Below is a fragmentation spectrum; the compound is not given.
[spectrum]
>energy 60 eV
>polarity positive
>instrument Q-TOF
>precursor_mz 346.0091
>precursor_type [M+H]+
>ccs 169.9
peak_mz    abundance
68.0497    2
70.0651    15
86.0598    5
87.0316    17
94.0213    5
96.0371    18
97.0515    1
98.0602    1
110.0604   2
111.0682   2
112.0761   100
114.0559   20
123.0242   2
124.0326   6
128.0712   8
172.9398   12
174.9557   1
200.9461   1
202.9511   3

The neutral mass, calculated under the [M+H]+ assumption, is 346.0091 - 1.0073 = 345.0018 Da.
Allowing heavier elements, C13H13BrFNO4 fits at +1.8 ppm (RDBE 7).
The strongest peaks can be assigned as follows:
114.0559 C5H8NO2+, loss of C8H6BrFO2
112.0761 C6H10NO+, loss of C7H4BrFO3
96.0371 C6H5F+, loss of C7H9BrNO4
87.0316 C3H5NO2+, loss of C10H9BrFO2
70.0651 C4H8N+, loss of C9H6BrFO4; pyrrolinium (proline/pyrrolidine immonium)
Give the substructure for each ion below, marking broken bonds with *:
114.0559 *N1CCC(C(=O)O)C1
112.0761 *CC(=O)N1CCC(*)C1
96.0371 *c1ccc(*)c(F)c1
70.0651 *C1CCN(*)C1
With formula C13H13BrFNO4, the structure that explains the spectrum is O=C(O)C1CCN(C(=O)COc2ccc(Br)cc2F)C1.
